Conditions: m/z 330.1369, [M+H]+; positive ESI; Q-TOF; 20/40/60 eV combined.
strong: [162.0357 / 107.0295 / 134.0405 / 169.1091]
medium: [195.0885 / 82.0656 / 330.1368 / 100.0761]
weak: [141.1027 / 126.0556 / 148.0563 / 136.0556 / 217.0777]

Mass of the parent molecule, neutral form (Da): 329.1288
Determine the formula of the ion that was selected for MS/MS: C16H17FN5O2+
The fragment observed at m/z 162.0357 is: C9H5FNO+
From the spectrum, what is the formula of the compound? C16H16FN5O2
Molecular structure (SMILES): O=C(c1cc2c(F)cccc2[nH]1)N1CCC(O)(Cn2ccnn2)C1
Which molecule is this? 1-(4-fluoro-1H-indole-2-carbonyl)-3-[(1H-1,2,3-triazol-1-yl)methyl]pyrrolidin-3-ol
